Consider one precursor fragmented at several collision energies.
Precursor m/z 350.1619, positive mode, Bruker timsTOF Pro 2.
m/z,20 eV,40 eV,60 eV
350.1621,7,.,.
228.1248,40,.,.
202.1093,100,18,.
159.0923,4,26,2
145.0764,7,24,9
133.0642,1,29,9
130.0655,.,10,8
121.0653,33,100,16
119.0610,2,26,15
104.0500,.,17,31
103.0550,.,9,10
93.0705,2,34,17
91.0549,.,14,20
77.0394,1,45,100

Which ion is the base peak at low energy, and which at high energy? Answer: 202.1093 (C10H12N5+) and 77.0394 (C6H5+), respectively.
Ion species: [M+H]+
Which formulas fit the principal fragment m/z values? 228.1248 C12H14N5+, 202.1093 C10H12N5+, 133.0642 C9H9O+, 121.0653 C8H9O+, 104.0500 C7H6N+, 103.0550 C8H7+, 93.0705 C7H9+, 91.0549 C7H7+
Which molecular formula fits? C19H19N5O2
Proposed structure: CC(Oc1ccccc1)C(=O)Nc1ccccc1-c1nnnn1C1CC1
